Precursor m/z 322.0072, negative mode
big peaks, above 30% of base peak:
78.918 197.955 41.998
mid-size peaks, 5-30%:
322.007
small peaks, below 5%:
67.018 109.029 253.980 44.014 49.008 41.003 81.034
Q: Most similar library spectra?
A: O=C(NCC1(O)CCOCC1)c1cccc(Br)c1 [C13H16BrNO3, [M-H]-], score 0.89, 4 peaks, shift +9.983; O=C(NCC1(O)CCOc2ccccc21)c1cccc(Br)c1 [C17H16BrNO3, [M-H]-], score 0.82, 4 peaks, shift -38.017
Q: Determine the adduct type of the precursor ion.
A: [M-H]-
Q: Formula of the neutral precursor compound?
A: C14H14BrNO3
Q: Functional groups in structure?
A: amide, alcohol, benzene ring, furan, aryl bromide
Q: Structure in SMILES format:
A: O=C(NCCC(O)c1ccoc1)c1cccc(Br)c1
Q: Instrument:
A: Orbitrap ID-X, MSn scans merged into one pseudo-MS2
Q: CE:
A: stepped or merged NCE 20/30/40/60
